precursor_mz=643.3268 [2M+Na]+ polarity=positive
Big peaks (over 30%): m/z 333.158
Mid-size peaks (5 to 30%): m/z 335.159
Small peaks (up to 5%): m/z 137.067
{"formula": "C19H22N2O2", "instrument": "Bruker timsTOF Pro 2", "collision_energy": "20 eV", "ccs": "271.1"}
